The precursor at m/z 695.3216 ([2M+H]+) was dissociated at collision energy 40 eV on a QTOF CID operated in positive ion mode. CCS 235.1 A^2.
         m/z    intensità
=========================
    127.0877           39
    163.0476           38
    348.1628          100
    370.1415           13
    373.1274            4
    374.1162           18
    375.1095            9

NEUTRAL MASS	347.1569
FORMULA	C14H20F3N5O2
FRAGMENTS	127.0877 C6H11N2O+
SMILES	C(NC(=O)N1CCCN(C(C)=O)CC1)(c1cnn(C)c1)C(F)(F)F
